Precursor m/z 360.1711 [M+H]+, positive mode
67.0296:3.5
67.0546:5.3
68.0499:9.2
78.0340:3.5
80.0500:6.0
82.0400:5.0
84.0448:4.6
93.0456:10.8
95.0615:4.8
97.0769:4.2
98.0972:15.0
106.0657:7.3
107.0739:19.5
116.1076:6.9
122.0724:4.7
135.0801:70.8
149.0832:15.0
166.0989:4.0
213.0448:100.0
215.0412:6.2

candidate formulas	C11H24ClF2N7O2 (-2.7 ppm), C14H25N5O4S (+3.1 ppm), C9H26ClN9O2S (+5.4 ppm), C19H22F5N (-9.5 ppm); 66 CHNOPSFCl formulas within 10 ppm
formula	C14H25N5O4S
precursor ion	C14H26N5O4S+
fragments	213.0448 C7H9N4O2S+, 149.0832 C7H9N4+, 98.0972 C6H12N+
smiles	COCc1nc2n(n1)CCCC2NS(=O)(=O)N1CC(C)OC(C)C1
name	N-[2-(methoxymethyl)-5H,6H,7H,8H-[1,2,4]triazolo[1,5-a]pyridin-8-yl]-2,6-dimethylmorpholine-4-sulfonamide
instrument	Bruker timsTOF Pro 2
collision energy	60 eV
ccs	185.3
